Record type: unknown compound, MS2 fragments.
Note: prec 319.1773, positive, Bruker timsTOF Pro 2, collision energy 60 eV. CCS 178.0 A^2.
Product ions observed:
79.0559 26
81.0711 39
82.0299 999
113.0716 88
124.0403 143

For [M+H]+ the neutral molecule weighs 319.1773 - 1.0073 = 318.1700.
Candidate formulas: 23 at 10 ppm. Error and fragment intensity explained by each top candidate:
C9H22N10OS +0.5 ppm, 100%
C13H23FN4O4 -1.0 ppm, 100%
C16H22N4O3 +2.6 ppm, 100%
Tied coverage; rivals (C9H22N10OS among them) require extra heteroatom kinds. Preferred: C16H22N4O3, +2.6 ppm, RDBE 8.
Product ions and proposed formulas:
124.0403 C6H6NO2+, loss of C10H17N3O
113.0716 C5H9N2O+, loss of C11H14N2O2
82.0299 C4H4NO+, loss of C12H19N3O2
81.0711 C6H9+, loss of C10H14N4O3
Cleavage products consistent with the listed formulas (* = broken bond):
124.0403 *C(=O)c1c(C)noc1C
113.0716 *Cc1nnc(CC)o1
81.0711 *CC1CCC(*)C1
The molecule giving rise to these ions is CCc1nnc(CC2CCC(NC(=O)c3c(C)noc3C)C2)o1 (C16H22N4O3).
Other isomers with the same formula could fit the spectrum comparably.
